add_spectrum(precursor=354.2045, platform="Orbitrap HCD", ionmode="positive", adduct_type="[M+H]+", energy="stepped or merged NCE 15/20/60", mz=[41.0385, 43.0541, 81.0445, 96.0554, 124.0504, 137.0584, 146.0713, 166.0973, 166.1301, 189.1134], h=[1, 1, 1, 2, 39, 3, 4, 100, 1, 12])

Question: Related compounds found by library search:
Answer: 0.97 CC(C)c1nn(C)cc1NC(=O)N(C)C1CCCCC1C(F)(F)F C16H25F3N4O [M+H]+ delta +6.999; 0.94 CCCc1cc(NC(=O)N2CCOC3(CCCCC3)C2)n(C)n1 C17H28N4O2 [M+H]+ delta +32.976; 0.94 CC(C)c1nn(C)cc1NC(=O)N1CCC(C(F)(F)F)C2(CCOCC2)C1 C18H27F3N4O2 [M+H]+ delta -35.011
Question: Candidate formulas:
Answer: C15H24FN7O2 (-0.9 ppm), C18H23N7O (+2.3 ppm), C14H28FN3O6 (+2.9 ppm); 19 CHNOPSFCl formulas within 5 ppm
Question: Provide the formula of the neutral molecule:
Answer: C18H23N7O
Question: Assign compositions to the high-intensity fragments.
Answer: 189.1134 C10H13N4+, 166.0973 C8H12N3O+, 124.0504 C5H6N3O+
Question: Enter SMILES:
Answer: CCCc1cc(NC(=O)N2CCN(c3ccc(C#N)cn3)CC2)n(C)n1
Question: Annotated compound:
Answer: 4-(5-cyanopyridin-2-yl)-N-(1-methyl-3-propyl-1H-pyrazol-5-yl)piperazine-1-carboxamide
